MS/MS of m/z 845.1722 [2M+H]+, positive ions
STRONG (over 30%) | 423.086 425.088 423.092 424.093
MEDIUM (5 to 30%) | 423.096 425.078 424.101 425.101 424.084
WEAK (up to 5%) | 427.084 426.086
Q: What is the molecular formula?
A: C18H19ClN4O4S
Q: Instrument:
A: Bruker timsTOF Pro 2
Q: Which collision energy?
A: 20 eV
Q: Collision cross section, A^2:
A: 264.4
